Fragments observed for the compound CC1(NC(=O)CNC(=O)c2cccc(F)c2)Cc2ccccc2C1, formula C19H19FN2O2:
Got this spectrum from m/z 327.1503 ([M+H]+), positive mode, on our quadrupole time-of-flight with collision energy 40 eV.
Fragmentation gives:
ProductMz	Height	annotation
91.0542	0.18	C7H7+
95.0290	0.07	C6H4F+
116.0623	0.04	C9H8+
123.0245	1.00	C7H4FO+
129.0703	0.04	C10H9+
131.0860	0.77	C10H11+
152.0511	0.07	C8H7FNO+
Ion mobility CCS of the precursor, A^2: 182.8
